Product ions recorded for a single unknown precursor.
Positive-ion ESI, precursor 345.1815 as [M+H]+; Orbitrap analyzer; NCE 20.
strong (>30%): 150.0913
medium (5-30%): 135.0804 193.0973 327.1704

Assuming [M+H]+, what neutral mass results? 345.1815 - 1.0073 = 344.1742 Da.
26 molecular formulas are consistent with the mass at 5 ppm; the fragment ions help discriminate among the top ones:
C12H24N8O2S -0.2 ppm, 100%
C16H25FN2O5 -1.5 ppm, 94%
C19H24N2O4 +1.8 ppm, 100%
C14H25ClN6O2 +4.3 ppm, 94%
Tied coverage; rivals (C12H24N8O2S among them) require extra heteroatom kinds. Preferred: C19H24N2O4, +1.8 ppm, RDBE 9.
Fragment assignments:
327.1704 C19H23N2O3+, loss of water (H2O)
193.0973 C10H13N2O2+, loss of C9H12O2
150.0913 C9H12NO+, loss of C10H13NO3
135.0804 C9H11O+, loss of C10H14N2O3
Fragment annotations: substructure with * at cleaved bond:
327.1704 *C(CNC(=O)NC(C)c1cccc(OC)c1)c1cccc(OC)c1
193.0973 *NC(=O)NC(C)c1cccc(OC)c1
150.0913 *NC(C)c1cccc(OC)c1
135.0804 *C(C)c1cccc(OC)c1
Candidate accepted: COc1cccc(C(O)CNC(=O)NC(C)c2cccc(OC)c2)c1, C19H24N2O4.
